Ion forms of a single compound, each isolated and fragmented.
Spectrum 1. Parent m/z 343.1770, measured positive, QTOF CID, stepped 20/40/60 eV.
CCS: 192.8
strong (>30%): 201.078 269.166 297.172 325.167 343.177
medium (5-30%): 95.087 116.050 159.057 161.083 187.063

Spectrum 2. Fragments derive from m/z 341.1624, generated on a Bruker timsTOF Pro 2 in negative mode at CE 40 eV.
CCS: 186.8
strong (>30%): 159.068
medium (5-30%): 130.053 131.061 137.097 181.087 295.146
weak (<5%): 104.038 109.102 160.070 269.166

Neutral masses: 342.1697 from 343.1770 as [M+H]+, 342.1697 from 341.1624 as [M-H]-.
Which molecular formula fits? C18H22N4O3
Fragment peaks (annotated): from the [M+H]+ precursor, 325.167 C18H21N4O2+, 297.172 C17H21N4O+, 201.078 C10H9N4O+, 161.083 C8H9N4+, 95.087 C7H11+
Please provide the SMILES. O=C(CC1(C(=O)O)CCCCCC1)Nc1cccc(-n2ccnn2)c1
